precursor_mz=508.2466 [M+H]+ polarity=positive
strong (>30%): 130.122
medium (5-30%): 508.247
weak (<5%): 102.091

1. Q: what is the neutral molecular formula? C26H30FN7O3
2. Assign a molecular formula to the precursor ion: C26H31FN7O3+
3. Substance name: barasertib-HQPA
4. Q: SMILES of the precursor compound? CCN(CCO)CCCOc1ccc2c(Nc3cc(CC(=O)Nc4cccc(F)c4)[nH]n3)ncnc2c1
5. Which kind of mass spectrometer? Orbitrap ID-X
6. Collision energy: NCE 20
